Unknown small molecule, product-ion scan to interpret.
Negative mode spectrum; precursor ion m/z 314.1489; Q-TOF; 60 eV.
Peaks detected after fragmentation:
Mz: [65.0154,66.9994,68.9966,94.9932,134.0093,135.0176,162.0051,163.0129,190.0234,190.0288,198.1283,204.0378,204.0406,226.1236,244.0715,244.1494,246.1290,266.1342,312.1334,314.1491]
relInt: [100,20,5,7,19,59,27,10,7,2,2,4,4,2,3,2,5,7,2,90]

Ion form [M-H]-; neutral M computed as 314.1489 + 1.0073 = 315.1562.
A 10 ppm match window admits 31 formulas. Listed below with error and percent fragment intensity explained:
C10H26FN5OS2 -0.3 ppm, 81%
C15H20F3N3O +1.0 ppm, 97%
C13H25N5S2 +3.3 ppm, 80%
C13H25F3NO2P -4.2 ppm, 82%
Formula C15H20F3N3O matches the most product ion signal (+1.0 ppm, 6 rings plus double bonds).
How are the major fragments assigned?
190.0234 C6H3F3N3O-, loss of C9H16
163.0129 C5H2F3N2O-, loss of C10H17N
162.0051 C5HF3N2O-, loss of C10H18N
135.0176 C4H2F3N2-, loss of C11H17NO
134.0093 C4HF3N2-, loss of C11H18NO
Spectrum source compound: FC(F)(F)c1cc(C(=O)N2CCC3(CCCCC3)CC2)[nH]n1, C15H20F3N3O.
